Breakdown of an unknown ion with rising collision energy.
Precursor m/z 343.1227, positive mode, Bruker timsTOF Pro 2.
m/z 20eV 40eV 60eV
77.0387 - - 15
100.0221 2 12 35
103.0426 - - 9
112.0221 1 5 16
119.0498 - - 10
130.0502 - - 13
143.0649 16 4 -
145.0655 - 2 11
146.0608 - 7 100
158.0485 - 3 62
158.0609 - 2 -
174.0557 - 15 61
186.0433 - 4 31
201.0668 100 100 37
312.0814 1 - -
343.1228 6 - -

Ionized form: [M+H]+
Which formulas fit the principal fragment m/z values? 201.0668 C11H9N2O2+, 186.0433 C10H6N2O2+, 158.0485 C9H6N2O+, 143.0649 C6H11N2S+, 112.0221 C5H6NS+, 100.0221 C4H6NS+, 77.0387 C6H5+
Elemental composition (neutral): C17H18N4O2S
Annotated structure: c1(C)csc(CN(C)C(=O)c2c[nH]nc2-c2ccc(OC)cc2)n1
